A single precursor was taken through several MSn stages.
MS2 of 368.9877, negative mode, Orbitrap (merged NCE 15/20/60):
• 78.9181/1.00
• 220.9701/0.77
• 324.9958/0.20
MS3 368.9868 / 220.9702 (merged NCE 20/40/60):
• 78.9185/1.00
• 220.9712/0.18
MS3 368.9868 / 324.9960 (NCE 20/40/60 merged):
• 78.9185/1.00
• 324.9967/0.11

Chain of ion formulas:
C17H10BrN2O3-, minus C8H4O3 gives C9H6BrN2-
C17H10BrN2O3-, minus CO2 gives C16H10BrN2O-
ADDUCT	[M-H]-
FORMULA	C17H11BrN2O3
SMILES	O=C(O)c1ccccc1C(=O)Nc1ccc(Br)c2cccnc12
